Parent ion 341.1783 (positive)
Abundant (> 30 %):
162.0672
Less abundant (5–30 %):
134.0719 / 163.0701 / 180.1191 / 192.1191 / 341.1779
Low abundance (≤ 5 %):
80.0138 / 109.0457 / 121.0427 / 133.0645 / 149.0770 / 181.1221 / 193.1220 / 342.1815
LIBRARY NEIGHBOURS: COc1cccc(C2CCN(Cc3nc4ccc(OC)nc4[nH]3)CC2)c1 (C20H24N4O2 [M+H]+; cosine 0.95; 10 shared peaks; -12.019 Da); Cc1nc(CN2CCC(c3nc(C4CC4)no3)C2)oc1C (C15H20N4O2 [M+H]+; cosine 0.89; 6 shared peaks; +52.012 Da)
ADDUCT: [M+H]+
NEUTRAL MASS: 340.1699
FORMULA: C19H21FN4O
FRAGMENTS: 192.1191 C12H15FN+; 180.1191 C11H15FN+; 162.0672 C8H8N3O+; 149.0770 C10H10F+; 109.0457 C7H6F+
GROUPS: methoxy; tertiary amine; benzene ring; pyridine; piperidine; imidazole; aryl fluoride
SMILES: COc1ccc2nc(CN3CCC(c4cccc(F)c4)CC3)[nH]c2n1
INSTRUMENT: Bruker timsTOF Pro 2
COLLISION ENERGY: 20/40/60 eV combined
CCS: 190.1
